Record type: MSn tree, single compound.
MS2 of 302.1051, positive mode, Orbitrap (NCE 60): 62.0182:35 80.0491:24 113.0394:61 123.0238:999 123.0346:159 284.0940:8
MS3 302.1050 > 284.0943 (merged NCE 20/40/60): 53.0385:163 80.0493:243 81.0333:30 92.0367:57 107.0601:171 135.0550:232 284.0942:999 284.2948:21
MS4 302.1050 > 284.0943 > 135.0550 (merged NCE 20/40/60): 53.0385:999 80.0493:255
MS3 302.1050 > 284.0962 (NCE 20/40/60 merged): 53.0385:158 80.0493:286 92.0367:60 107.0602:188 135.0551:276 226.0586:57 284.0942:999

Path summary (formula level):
C14H13FN5O2+ -(H2O)-> C14H11FN5O+
C14H13FN5O2+ -(H2O)-> C14H11FN5O+
adduct: [M+H]+
formula: C14H12FN5O2
name: 2-fluoro-N-(7-hydroxy-5,6-dimethyl[1,2,4]triazolo[1,5-a]pyrimidin-2-yl)benzamide
smiles: c1(=O)c(C)c(C)nc2nc(NC(=O)c3ccccc3F)[nH]n12
